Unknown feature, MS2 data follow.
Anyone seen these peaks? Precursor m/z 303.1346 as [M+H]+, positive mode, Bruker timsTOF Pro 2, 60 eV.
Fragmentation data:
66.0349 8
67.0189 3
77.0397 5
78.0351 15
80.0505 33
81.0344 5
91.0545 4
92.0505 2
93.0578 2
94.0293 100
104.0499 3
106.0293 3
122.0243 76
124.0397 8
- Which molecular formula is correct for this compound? C16H18N2O4
- Functional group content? ester, pyridine
- Tentative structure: CCOc1cccc(COC(=O)c2cccnc2OCC)n1
